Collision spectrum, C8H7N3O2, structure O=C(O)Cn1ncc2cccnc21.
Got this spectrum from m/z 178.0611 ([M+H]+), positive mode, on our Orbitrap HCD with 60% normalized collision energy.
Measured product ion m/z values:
  mz 51.0227 abund 19
  mz 78.0335 abund 91
  mz 86.0032 abund 41
  mz 96.0440 abund 62
  mz 103.0288 abund 16
  mz 104.0491 abund 14
  mz 105.0444 abund 93
  mz 132.0553 abund 100
